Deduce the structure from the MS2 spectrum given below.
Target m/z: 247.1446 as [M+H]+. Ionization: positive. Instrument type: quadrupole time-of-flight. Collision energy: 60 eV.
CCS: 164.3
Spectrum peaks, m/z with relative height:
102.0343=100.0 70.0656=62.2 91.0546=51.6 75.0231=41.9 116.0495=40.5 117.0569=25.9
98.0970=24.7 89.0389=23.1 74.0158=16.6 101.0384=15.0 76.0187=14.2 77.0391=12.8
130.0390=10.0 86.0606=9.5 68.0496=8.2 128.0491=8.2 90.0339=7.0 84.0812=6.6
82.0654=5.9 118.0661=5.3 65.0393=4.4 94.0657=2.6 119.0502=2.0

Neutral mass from [M+H]+: 247.1446 - 1.0073 = 246.1373 Da.
Exam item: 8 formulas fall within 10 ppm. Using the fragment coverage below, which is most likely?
C7H18N8S -0.8 ppm, 36%
C14H18N2O2 +2.0 ppm, 98%
C11H19FN2O3 -2.6 ppm, 30%
C9H19ClN6 +5.5 ppm, 23%
C7H15FN8O +8.3 ppm, 61%
With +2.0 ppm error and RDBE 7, C14H18N2O2 fits the fragments better than the alternatives.
The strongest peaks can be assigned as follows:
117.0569 C8H7N+, loss of C6H12NO2
116.0495 C8H6N+, loss of C6H13NO2
102.0343 C7H4N+, loss of C7H15NO2
98.0970 C6H12N+, loss of C8H7NO2
91.0546 C7H7+, loss of C7H12N2O2
89.0389 C7H5+, loss of C7H14N2O2
75.0231 C6H3+, loss of C8H16N2O2
74.0158 C6H2+, loss of C8H17N2O2
70.0656 C4H8N+, loss of C10H11NO2
Annotation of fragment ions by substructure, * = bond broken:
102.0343 *c1ccc(C#N)cc1
75.0231 *c1ccc(*)cc1
74.0158 *c1ccc(*)cc1
All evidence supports C14H18N2O2 with the connectivity CC1CN(CCOc2ccc(C#N)cc2)CCO1.
